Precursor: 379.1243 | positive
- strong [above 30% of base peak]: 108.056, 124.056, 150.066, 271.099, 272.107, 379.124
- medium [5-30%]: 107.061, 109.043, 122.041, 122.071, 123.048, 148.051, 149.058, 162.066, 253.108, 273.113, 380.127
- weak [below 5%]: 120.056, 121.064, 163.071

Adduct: [M+H]+
Candidate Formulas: C17H19FN4O3S (+2.2 ppm), C20H15F5N2 (+3.9 ppm), C13H19FN4O8 (-4.4 ppm), C21H19N2O3P (+9.8 ppm); 141 CHNOPSFCl formulas within 10 ppm
Formula: C17H19FN4O3S
Fragments: 271.099 C14H12FN4O+; 150.066 C7H8N3O+; 124.056 C7H7FN+; 122.041 C7H5FN+; 108.056 C5H6N3+
Groups: aniline nitrogen; sulfonamide; benzene ring; pyrazole; aryl fluoride
Smiles: CC(C)S(=O)(=O)N(Cc1cc(-c2cnn(C)c2)no1)c1ccccc1F
Instrument: Bruker timsTOF Pro 2
Collision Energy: stepped 20/40/60 eV
Ccs: 189.8
